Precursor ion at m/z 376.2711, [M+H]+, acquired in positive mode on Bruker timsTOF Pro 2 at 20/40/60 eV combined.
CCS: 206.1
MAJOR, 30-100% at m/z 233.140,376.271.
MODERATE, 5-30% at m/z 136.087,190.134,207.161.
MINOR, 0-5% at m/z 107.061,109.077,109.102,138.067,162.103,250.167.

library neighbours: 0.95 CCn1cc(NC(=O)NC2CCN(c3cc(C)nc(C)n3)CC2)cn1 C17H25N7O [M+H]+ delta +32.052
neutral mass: 375.2634
candidate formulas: C20H33N5O2 (+1.1 ppm), C15H34ClN9 (+3.3 ppm), C19H38ClN3O2 (-3.8 ppm), C18H32F3N5 (+7.6 ppm), C15H31F2N9 (-8.6 ppm); 14 CHNOPSFCl formulas within 10 ppm
formula: C20H33N5O2
groups: urea, piperidine, pyrimidine
smiles: Cc1cc(N2CCC(NC(=O)NC3CC(C)(C)OC3(C)C)CC2)nc(C)n1
